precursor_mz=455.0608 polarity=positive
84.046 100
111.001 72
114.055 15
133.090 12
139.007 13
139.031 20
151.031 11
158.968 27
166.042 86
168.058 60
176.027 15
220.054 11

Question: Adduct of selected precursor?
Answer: [M+H]+
Question: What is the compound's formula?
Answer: C20H20Cl2N2O4S
Question: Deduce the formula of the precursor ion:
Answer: C20H21Cl2N2O4S+
Question: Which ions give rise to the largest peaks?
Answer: 168.058 C9H11ClN+, 166.042 C9H9ClN+, 158.968 C6H4ClOS+, 139.031 C8H8Cl+, 84.046 C4H6NO+
Question: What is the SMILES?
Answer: O=C(C1CN(S(=O)(=O)c2ccccc2Cl)CCO1)N1CCc2ccc(Cl)cc2C1
Question: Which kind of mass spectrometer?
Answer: Bruker timsTOF Pro 2
Question: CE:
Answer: 60 eV
Question: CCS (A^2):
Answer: 198.5
